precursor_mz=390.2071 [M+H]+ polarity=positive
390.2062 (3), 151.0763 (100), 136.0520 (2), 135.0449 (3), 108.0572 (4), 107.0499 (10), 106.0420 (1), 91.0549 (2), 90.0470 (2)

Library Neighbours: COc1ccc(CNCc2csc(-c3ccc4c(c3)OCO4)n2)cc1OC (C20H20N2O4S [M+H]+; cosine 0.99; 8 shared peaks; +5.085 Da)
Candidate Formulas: C18H33ClN3O2P (-0.2 ppm), C19H33Cl2N3O (-0.6 ppm), C25H27NO3 (+1.9 ppm); 68 CHNOPSFCl formulas within 10 ppm
Formula: C25H27NO3
Precursor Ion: C25H28NO3+
Smiles: COc1ccc(CN(C)C(=O)CC(c2ccccc2)c2ccccc2)cc1OC
Instrument: Bruker timsTOF Pro 2
Collision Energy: stepped 20/40/60 eV
Ccs: 197.2
